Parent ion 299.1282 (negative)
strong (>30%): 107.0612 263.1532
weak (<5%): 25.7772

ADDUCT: [M+Cl]-
NEUTRAL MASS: 264.1586
FORMULA: C13H20N4O2
SMILES: Cc1cnccc1NC(=O)NCCN1CCOCC1
INSTRUMENT: Bruker timsTOF Pro 2
COLLISION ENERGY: 20/40/60 eV combined
CCS: 241.7
